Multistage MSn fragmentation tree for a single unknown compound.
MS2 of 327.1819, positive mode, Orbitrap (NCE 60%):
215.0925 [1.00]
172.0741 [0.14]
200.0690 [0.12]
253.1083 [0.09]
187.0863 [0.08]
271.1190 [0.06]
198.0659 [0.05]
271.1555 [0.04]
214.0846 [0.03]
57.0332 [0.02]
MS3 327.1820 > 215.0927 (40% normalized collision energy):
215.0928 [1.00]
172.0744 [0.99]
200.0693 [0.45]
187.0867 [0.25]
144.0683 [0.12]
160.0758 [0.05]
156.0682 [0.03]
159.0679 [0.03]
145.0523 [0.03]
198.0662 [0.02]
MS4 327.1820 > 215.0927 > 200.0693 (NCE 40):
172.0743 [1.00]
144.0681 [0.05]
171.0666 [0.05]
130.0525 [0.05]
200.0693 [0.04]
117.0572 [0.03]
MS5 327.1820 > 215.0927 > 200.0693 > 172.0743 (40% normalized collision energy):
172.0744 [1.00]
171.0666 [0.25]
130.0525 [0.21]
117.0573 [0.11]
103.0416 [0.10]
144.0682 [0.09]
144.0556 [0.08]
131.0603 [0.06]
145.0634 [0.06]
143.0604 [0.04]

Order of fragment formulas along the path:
C18H23N4O2+ -(C7H12O)-> C11H11N4O+ -(CH3)-> C10H8N4O+ -(CO)-> C9H8N4+
Question: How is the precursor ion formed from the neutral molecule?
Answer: [M+H]+
Question: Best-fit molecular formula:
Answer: C18H22N4O2
Question: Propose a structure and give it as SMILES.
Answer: CCC(=O)Nc1nn(CC(C)C)c2nc3ccc(OC)cc3cc12
